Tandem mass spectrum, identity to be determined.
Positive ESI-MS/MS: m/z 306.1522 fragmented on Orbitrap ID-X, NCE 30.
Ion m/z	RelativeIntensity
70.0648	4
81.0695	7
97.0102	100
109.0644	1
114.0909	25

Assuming [M+H]+, subtracting the adduct gives 306.1522 - 1.0073 = 305.1449 Da for the neutral.
Taking C17H23NO2S from the 12 candidates at 5 ppm (-0.1 ppm error, RDBE 7).
Breaking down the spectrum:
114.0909 C6H12NO+, loss of C11H12OS
97.0102 C5H5S+, loss of C12H19NO2
81.0695 C6H9+, loss of C11H15NO2S
70.0648 C4H8N+, loss of C13H16O2S
Bond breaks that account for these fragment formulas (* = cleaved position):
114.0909 *CN(*)C1CCOCC1
97.0102 *Cc1cccs1
81.0695 *C1CC=CCC1
Match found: C17H23NO2S / O=C(C1CC=CCC1)N(Cc1cccs1)C1CCOCC1
